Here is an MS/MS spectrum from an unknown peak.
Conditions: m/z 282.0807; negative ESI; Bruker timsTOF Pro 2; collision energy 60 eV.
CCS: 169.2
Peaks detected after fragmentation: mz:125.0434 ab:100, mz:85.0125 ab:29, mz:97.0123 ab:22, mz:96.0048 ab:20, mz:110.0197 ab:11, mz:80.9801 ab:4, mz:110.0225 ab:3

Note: [M-H]- assumed; M = 282.0807 + 1.0073 = 283.0880 Da.
Accurate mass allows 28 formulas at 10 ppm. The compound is C13H17NO4S (+0.5 ppm, 6 rings plus double bonds).
Working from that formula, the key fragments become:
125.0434 C7H9S-, loss of C6H7NO4
110.0197 C6H6S-, loss of C7H10NO4
97.0123 C5H5S-, loss of C8H11NO4
96.0048 C5H4S-, loss of C8H12NO4
Taken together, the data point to 4-(4-ethyl-5-methylthiophene-2-carbonyl)morpholine-3-carboxylic acid (C13H17NO4S; CCc1cc(C(=O)N2CCOCC2C(=O)O)sc1C).
